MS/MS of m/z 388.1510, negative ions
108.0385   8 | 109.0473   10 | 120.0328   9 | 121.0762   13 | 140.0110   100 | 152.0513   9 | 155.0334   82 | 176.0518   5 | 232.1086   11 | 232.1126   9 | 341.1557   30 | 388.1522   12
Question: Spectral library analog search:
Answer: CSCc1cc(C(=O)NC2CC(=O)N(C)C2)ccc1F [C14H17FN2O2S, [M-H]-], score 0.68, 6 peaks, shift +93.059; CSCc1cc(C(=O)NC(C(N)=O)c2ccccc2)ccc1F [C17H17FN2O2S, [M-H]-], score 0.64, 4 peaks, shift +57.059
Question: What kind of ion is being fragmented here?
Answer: [M-H]-
Question: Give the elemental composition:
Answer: C20H24FN3O2S
Question: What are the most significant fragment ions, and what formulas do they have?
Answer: 341.1557 C19H23N3OS-, 155.0334 C8H8FS-, 140.0110 C7H5FS-
Question: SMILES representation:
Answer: CSCc1cc(C(=O)NC2CCOC2c2cnn(CC3CC3)c2)ccc1F
Question: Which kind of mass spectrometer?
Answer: Bruker timsTOF Pro 2
Question: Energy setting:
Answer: 40 eV
Question: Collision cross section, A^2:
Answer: 201.2
